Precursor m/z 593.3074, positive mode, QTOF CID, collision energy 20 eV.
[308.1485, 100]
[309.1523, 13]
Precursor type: [2M+Na]+. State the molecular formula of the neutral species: C15H19N5O.
